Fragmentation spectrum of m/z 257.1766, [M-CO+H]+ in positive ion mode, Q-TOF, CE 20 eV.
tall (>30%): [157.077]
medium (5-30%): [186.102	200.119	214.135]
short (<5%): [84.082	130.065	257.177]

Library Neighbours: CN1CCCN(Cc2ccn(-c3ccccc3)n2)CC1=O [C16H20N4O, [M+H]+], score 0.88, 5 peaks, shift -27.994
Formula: C16H20N4O
Fragments: 200.119 C12H14N3+, 186.102 C11H12N3+, 157.077 C10H9N2+
Groups: lactam; tertiary amine; benzene ring; pyrazole
Smiles: CC1C(=O)NCCCN1Cc1ccn(-c2ccccc2)n1
